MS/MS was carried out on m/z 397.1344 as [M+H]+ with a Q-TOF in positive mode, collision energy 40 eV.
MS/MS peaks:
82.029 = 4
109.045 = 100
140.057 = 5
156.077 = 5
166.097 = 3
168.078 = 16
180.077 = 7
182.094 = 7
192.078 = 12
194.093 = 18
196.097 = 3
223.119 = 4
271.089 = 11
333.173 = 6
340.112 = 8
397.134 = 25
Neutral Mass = 396.1268
Precursor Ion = C17H22FN4O4S+
Fragments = 223.119 C10H15N4O2+; 194.093 C9H12N3O2+; 156.077 C6H10N3O2+; 140.057 C6H8N2O2+; 109.045 C7H6F+
Diagnostic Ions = 109.045 = fluorobenzyl
Formula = C17H21FN4O4S
Rdbe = 9
Groups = aniline nitrogen, sulfonamide, benzene ring, pyrrolidine, pyrimidine, aryl fluoride
Smiles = Cn1c(N2CCC(NS(=O)(=O)Cc3ccccc3F)C2)cc(=O)n(C)c1=O
